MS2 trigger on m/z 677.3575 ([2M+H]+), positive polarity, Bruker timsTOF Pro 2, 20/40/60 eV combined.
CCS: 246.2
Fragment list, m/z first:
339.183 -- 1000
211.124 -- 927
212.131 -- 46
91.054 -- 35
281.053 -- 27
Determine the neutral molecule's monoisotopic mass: 338.1743. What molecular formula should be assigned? C19H22N4O2. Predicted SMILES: O=C1CCC(C(=O)NC2CCCc3c2cnn3Cc2ccccc2)N1.
